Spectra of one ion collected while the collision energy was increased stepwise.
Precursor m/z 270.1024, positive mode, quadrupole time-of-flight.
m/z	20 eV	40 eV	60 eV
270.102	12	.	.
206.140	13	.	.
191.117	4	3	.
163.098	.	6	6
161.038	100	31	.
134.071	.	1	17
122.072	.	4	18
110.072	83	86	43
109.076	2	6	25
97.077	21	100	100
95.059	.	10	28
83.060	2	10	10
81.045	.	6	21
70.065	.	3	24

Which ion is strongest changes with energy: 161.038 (C5H9N2O2S+) at the low end, 97.077 (C5H9N2+) at the high end.
Give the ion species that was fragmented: [M+H]+
Neutral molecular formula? C10H15N5O2S
Which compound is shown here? N,1,4-trimethyl-N-(1-methyl-1H-pyrazol-4-yl)-1H-pyrazole-5-sulfonamide
Translate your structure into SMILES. c1c(N(C)S(=O)(=O)c2c(C)cnn2C)cnn1C
